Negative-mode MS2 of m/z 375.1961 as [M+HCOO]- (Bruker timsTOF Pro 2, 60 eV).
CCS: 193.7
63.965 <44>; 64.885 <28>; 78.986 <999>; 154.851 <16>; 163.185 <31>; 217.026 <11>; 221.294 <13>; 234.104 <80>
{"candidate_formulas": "C16H30N2O3S (+0.6 ppm), C13H28F2N2O5 (+3.8 ppm), C13H29ClF2N4O (-5.7 ppm), C14H27FN6S (-7.0 ppm), C12H26N8OS (+8.7 ppm); 22 CHNOPSFCl formulas within 10 ppm", "formula": "C16H30N2O3S", "fragments": "234.104 C9H18N2O3S-, 78.986 CH3O2S-", "smiles": "CCC1(CC)CCC(NC(=O)N2CCC(S(C)(=O)=O)C2)CC1"}
